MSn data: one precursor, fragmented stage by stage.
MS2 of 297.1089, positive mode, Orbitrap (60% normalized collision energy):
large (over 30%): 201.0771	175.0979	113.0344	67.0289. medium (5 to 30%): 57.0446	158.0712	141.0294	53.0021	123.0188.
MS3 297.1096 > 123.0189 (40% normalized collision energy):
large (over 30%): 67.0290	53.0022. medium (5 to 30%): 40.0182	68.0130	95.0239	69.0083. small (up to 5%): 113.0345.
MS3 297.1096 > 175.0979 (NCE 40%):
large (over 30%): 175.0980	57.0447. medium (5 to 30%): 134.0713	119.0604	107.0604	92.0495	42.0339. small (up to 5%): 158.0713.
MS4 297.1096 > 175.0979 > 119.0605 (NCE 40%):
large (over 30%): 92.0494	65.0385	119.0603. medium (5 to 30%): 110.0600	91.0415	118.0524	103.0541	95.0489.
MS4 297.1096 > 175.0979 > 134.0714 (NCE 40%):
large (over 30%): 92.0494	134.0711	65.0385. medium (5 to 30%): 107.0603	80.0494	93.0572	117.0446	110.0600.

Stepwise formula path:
C14H13N6O2+ -(C9H10N4)-> C5H3N2O2+
C14H13N6O2+ -(C5H2N2O2)-> C9H11N4+ -(C2H4N2)-> C7H7N2+
C14H13N6O2+ -(C5H2N2O2)-> C9H11N4+ -(C2H3N)-> C7H8N3+
1. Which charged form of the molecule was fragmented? [M+H]+
2. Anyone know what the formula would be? C14H12N6O2
3. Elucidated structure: Cc1nc(-c2cccc(NC(=O)c3ccc(=O)[nH]n3)c2)n[nH]1
4. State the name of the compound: N-[3-(5-methyl-1H-1,2,4-triazol-3-yl)phenyl]-6-oxo-1,6-dihydropyridazine-3-carboxamide
